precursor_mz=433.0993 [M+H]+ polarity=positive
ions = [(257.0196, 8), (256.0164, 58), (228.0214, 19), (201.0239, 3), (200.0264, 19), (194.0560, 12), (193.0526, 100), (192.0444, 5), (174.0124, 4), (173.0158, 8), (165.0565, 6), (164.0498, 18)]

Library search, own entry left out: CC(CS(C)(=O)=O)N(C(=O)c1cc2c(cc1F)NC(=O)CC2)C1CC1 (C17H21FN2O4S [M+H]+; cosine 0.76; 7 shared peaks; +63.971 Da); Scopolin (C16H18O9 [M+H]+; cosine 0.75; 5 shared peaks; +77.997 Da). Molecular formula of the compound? C21H21ClN2O4S. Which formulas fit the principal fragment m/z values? 256.0164 C14H7ClNO2+, 228.0214 C13H7ClNO+, 200.0264 C12H7ClN+, 173.0158 C11H6Cl+, 164.0498 C12H6N+. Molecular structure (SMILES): CS(=O)(=O)CC1CCCN(C(=O)c2cccc(Oc3cccc(Cl)c3C#N)c2)C1. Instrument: Bruker timsTOF Pro 2. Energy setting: 60 eV. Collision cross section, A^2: 197.2.
